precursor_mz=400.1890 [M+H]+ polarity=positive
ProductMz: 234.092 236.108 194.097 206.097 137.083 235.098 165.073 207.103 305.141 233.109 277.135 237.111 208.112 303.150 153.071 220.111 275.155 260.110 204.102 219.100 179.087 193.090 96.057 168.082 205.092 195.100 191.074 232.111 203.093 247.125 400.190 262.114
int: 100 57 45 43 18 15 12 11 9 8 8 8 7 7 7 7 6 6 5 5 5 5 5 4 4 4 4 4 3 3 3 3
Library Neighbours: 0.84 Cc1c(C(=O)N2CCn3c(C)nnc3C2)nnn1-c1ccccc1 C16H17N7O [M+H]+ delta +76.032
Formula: C22H21N7O
Precursor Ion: C22H22N7O+
Fragments: 305.141 C18H17N4O+, 204.102 C8H10N7+, 153.071 C12H9+, 137.083 C6H9N4+, 96.057 C4H6N3+
Smiles: Cc1c(C(=O)N2CCn3cnnc3C2C)nnn1-c1ccc(-c2ccccc2)cc1
Instrument: Bruker timsTOF Pro 2
Collision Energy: 40 eV
Ccs: 212.2
